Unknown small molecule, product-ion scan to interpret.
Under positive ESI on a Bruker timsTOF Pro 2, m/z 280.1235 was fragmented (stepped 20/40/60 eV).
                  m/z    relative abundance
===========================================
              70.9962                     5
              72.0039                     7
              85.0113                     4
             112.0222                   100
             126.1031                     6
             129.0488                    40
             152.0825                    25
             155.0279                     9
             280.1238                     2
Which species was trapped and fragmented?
[M+H]+
Composition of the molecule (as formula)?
C12H17N5OS
Connectivity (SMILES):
CCc1nn(C)cc1NC(=O)NCc1nc(C)cs1
